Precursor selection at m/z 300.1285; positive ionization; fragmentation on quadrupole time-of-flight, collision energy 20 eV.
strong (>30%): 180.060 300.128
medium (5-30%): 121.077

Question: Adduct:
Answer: [M+H]+
Question: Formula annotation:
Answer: C15H17N5S
Question: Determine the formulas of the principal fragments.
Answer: 180.060 C8H10N3S+; 121.077 C7H9N2+
Question: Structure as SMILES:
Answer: CCc1cc2c(NC3CCCc4cn[nH]c43)ncnc2s1
